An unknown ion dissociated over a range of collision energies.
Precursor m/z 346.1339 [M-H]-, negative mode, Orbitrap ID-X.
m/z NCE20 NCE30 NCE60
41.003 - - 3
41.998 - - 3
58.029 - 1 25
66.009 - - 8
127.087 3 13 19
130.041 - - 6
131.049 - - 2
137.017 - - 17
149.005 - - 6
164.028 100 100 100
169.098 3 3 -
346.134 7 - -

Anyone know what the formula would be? C16H21N5O2S
SMILES: CC(=O)N1CCN(C(=O)CCNc2ncnc3scc(C)c23)CC1
